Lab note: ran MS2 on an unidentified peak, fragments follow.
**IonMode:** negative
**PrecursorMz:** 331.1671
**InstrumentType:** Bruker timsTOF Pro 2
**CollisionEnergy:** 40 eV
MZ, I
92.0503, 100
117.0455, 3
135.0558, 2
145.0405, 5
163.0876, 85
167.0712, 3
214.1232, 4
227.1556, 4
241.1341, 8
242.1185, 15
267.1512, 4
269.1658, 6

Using [M-H]-, the arithmetic 331.1671 + 1.0073 gives 332.1744 Da for M.
35 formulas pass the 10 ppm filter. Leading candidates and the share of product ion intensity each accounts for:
C11H24N8O2S +0.3 ppm, 98%
C18H24N2O4 +2.3 ppm, 100%
C16H21FN6O -5.2 ppm, 99%
C12H25N6O3P +5.4 ppm, 98%
C11H21FN8O3 +7.0 ppm, 98%
C16H21FN6O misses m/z 167.0712; C18H24N2O4 gets it as C9H11O3-.
Note: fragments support C18H24N2O4 best. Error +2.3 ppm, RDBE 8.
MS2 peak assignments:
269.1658 C17H21N2O-, loss of CH2O3
267.1512 C17H19N2O-, loss of CH4O3
242.1185 C15H16NO2-, loss of C3H7NO2
241.1341 C15H17N2O-, loss of C3H6O3
227.1556 C15H19N2-, loss of C3H4O4
214.1232 C14H16NO-, loss of C4H7NO3
163.0876 C9H11N2O-, loss of C9H12O3
145.0405 C8H5N2O-, loss of C10H18O3
92.0503 C6H6N-, loss of C12H17NO4
The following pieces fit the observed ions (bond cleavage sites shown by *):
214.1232 *c1ccccc1NC(=O)CC1(*)CCCCC1
163.0876 *Nc1ccccc1C(=O)NCC
145.0405 *CNC(=O)c1ccccc1N*
92.0503 *Nc1ccccc1*
Verdict: CCNC(=O)c1ccccc1NC(=O)CC1(C(=O)O)CCCCC1 (formula C18H24N2O4).
